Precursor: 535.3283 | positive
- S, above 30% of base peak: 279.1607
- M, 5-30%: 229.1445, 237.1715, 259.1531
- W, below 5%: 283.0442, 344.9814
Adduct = [2M+Na]+
Formula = C12H21FN4O
Fragments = 259.1531 C12H20N4NaO+; 237.1715 C12H21N4O+
Smiles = CCCn1c(C)nnc1CN1CC(F)CC1CO
Instrument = Bruker timsTOF Pro 2
Collision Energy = 60 eV
Ccs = 217.4
